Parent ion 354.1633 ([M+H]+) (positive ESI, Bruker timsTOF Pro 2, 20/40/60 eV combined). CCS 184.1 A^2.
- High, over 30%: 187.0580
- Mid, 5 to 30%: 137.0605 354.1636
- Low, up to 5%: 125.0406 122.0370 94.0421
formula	C17H21F2N3O3
fragments	187.0580 C9H9F2O2+
smiles	COc1ccc(CNc2nnc(CC3CCCC3)o2)cc1OC(F)F
